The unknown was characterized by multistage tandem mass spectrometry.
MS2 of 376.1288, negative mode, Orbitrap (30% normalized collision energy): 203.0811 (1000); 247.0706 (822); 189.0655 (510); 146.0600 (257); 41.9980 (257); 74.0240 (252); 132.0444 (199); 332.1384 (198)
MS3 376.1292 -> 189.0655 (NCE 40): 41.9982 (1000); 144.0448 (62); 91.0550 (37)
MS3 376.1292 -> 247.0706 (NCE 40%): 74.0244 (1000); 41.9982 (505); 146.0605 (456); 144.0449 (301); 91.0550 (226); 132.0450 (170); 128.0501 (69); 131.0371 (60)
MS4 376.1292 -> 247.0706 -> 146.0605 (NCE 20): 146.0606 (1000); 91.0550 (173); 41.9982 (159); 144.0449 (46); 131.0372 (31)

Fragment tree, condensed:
C21H18N3O4- -(C11H9NO2)-> C10H9N2O2-
C21H18N3O4- -(C9H7N)-> C12H11N2O4- -(C3H3NO3)-> C9H8NO-
What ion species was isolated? [M-H]-. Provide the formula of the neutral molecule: C21H19N3O4. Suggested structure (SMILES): O=C(CN1Cc2ccccc2C1=O)NC(Cc1c[nH]c2ccccc12)C(=O)O.
